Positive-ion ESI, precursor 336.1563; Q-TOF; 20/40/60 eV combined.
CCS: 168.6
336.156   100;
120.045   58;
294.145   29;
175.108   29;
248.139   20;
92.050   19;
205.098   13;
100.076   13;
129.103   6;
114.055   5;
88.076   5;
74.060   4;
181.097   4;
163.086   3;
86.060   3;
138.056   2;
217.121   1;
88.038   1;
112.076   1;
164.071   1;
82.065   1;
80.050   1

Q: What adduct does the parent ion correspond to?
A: [M+H]+
Q: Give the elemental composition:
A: C16H21N3O5
Q: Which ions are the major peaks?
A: 294.145 C14H20N3O4+; 248.139 C13H18N3O2+; 175.108 C7H15N2O3+; 120.045 C7H6NO+; 92.050 C6H6N+
Q: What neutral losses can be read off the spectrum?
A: C2H2O (ketene) to 294.145
Q: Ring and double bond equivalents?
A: 8
Q: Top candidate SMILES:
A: CC(=O)N(CC(=O)O)CC1CN(C(=O)Cc2cccnc2)CCO1
